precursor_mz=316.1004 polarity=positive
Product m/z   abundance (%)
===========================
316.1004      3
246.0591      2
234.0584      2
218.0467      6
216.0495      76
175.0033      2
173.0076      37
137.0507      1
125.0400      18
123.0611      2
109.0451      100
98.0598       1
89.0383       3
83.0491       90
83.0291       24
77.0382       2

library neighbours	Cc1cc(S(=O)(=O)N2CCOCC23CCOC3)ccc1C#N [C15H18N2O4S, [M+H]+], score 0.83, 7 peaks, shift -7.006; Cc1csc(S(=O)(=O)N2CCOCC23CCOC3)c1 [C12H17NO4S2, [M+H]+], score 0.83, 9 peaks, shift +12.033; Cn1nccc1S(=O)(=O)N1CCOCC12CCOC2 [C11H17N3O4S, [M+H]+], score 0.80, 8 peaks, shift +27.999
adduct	[M+H]+
candidate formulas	C9H19ClFN5O2S (-0.2 ppm), C14H18FNO4S (-3.0 ppm), C8H18ClN5O6 (-4.6 ppm), C13H13N7OS (+9.2 ppm); 49 CHNOPSFCl formulas within 10 ppm
formula	C14H18FNO4S
fragments	216.0495 C9H11FNO2S+, 109.0451 C7H6F+, 83.0491 C5H7O+
groups	sulfonamide; benzene ring; morpholine; aryl fluoride
smiles	C1OCCN(S(=O)(=O)c2cccc(C)c2F)C12CCOC2
name	6-(2-fluoro-3-methylbenzenesulfonyl)-2,9-dioxa-6-azaspiro[4.5]decane
instrument	Bruker timsTOF Pro 2
collision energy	stepped 20/40/60 eV
ccs	157.0
